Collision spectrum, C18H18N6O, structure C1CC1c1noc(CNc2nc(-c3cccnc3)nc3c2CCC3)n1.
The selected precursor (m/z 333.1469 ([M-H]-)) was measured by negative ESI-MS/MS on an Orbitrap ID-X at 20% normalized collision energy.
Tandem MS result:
strong (>30%): 41.998 211.099 266.105 333.147
weak (<5%): 239.094
